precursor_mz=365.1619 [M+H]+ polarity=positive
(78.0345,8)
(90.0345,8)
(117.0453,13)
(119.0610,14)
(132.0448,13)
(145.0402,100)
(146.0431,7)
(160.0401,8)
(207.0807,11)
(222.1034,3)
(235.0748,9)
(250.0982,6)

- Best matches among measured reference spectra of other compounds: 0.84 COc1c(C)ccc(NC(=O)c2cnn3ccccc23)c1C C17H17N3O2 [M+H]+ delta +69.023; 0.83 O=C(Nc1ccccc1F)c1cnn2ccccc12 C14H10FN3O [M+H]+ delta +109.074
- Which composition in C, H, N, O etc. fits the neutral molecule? C20H20N4O3
- What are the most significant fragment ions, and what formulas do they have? 145.0402 C8H5N2O+; 132.0448 C8H6NO+; 119.0610 C7H7N2+
- How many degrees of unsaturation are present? 13
- Title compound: N-[4-methyl-3-(morpholine-4-carbonyl)phenyl]imidazo[1,2-a]pyridine-3-carboxamide
- Please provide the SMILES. Cc1ccc(NC(=O)c2cnc3ccccn23)cc1C(=O)N1CCOCC1
- Instrument: Bruker timsTOF Pro 2
- Energy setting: 60 eV
- CCS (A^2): 189.5
